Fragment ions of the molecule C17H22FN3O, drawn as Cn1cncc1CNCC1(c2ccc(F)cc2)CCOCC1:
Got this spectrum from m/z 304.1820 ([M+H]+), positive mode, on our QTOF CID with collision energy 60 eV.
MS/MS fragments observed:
High [above 30% of base peak]: 95.061 96.068 135.062. Mid [5-30%]: 166.080.
